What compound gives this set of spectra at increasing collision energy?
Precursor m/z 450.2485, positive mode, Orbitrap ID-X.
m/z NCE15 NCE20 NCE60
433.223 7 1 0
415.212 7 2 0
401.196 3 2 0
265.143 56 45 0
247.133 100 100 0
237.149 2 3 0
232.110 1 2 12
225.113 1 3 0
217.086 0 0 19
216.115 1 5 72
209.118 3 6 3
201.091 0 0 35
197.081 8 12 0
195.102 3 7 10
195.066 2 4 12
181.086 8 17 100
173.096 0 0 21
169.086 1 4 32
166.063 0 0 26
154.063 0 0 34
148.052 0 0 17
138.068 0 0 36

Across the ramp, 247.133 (C15H19O3+) is the base peak at the low end and 181.086 (C10H13O3+) at the high end.
- PRECURSOR_TYPE: [M+NH4]+
- Elemental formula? C24H32O7
- Class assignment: Furanoid lignans / Tetrahydrofuran lignans
- Resolved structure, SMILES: COc1cc(C2OC(c3cc(OC)c(OC)c(OC)c3)C(C)C2C)cc(OC)c1OC
- What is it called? (2R,3R,4R,5R)-3,4-dimethyl-2,5-bis(3,4,5-trimethoxyphenyl)oxolane
